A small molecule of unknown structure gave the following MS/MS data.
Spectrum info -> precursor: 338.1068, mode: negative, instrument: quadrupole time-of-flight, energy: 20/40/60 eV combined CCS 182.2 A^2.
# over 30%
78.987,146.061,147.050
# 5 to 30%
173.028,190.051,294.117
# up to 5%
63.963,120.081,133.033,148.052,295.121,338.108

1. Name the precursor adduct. [M-H]-
2. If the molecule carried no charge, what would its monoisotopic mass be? 339.1140
3. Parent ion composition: C16H20NO5S-
4. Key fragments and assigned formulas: 294.117 C15H20NO3S-; 173.028 C7H9O3S-; 147.050 C6H11O2S-; 146.061 C9H8NO-; 78.987 CH3O2S-
5. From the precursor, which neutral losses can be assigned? CO2 (carbon dioxide) to 294.117
6. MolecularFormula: C16H21NO5S
7. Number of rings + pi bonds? 7
8. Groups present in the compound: carboxylic acid, amide, benzene ring
9. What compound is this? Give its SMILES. C(=O)(CS(=O)(=O)C1CCCC1)Nc1cccc(C(C)C(=O)O)c1
